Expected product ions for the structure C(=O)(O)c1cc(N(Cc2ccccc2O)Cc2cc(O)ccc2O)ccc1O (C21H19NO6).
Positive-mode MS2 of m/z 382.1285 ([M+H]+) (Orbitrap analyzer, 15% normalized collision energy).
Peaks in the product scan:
260.0919 (100) C14H14NO4+
276.0872 (70) C14H14NO5+
107.0489 (67) C7H7O+
123.0438 (62) C7H7O2+
382.1296 (21) C21H20NO6+
166.0498 (19) C8H8NO3+
154.0496 (18) C7H8NO3+
258.0764 (7) C14H12NO4+
